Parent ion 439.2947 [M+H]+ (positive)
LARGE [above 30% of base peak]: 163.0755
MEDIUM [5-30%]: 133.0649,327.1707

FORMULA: C27H38N2O3
PRECURSOR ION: C27H39N2O3+
CLASS: Benzoic acids and derivatives
SMILES: CCCC(N(NC(=O)c1cccc(OC)c1CC)C(=O)c1cc(C)cc(C)c1)C(C)(C)C
NAME: Veledimex
INSTRUMENT: Orbitrap ID-X
COLLISION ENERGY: NCE 15%
